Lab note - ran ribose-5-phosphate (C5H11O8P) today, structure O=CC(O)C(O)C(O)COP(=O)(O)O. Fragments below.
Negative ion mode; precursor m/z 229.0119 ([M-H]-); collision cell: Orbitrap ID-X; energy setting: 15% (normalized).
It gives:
- LARGE [> 30 %]: 96.9692 [H2O4P-]
- MEDIUM [5–30 %]: 229.0113 [C5H10O8P-] / 138.9798 [C2H4O5P-] / 78.9586 [O3P-]
- SMALL [≤ 5 %]: 192.9903 [C5H6O6P-] / 168.9905 [C3H6O6P-]
